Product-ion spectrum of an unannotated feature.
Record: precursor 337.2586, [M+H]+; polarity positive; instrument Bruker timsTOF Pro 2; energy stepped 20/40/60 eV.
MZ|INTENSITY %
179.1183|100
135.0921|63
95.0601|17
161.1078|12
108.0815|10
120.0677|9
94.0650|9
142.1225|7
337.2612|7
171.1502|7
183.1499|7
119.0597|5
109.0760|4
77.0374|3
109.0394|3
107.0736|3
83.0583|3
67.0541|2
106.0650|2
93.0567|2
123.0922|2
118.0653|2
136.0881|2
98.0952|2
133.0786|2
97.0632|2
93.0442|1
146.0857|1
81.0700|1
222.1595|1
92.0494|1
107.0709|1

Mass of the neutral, [M+H]+ basis: 337.2586 - 1.0073 = 336.2513 Da
Mass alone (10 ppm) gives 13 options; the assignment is C18H32N4O2, error -3.6 ppm, RDBE 5.
MS2 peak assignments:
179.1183 C10H15N2O+, loss of C8H18N2O
161.1078 C10H13N2+, loss of C8H20N2O2
135.0921 C8H11N2+, loss of C10H22N2O2
120.0677 C7H8N2+, loss of C11H25N2O2
108.0815 C7H10N+, loss of C11H23N3O2
95.0601 C5H7N2+, loss of C13H26N2O2
94.0650 C6H8N+, loss of C12H25N3O2
Portions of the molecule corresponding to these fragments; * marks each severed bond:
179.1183 *CC1CCCOC1c1cnn(C)c1
95.0601 *C(*)c1cnn(C)c1
Annotation: Cn1cc(C2OCCCC2CNCCN2CCOC(C)(C)C2)cn1, C18H32N4O2
